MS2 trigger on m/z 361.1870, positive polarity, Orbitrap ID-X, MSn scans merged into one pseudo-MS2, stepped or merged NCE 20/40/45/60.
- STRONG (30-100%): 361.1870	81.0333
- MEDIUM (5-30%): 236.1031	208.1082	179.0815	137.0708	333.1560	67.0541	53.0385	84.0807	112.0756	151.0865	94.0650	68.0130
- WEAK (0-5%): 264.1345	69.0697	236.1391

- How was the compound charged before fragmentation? [M+H]+
- Anyone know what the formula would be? C18H24N4O4
- Write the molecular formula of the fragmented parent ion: C18H25N4O4+
- What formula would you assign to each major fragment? 236.1031 C11H14N3O3+; 208.1082 C10H14N3O2+; 179.0815 C9H11N2O2+; 137.0708 C7H9N2O+; 81.0333 C5H5O+
- Which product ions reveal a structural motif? 84.0807 = tetrahydropyridinium (piperidine type)
- Name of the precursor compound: 1-(3-ETHYL-1-METHYL-2,6-DIOXO-1,2,3,6-TETRAHYDROPYRIMIDIN-4-YL)-N-[(FURAN-2-YL)METHYL]PIPERIDINE-3-CARBOXAMIDE
- Identify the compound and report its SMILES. CCn1c(N2CCCC(C(=O)NCc3ccco3)C2)cc(=O)n(C)c1=O
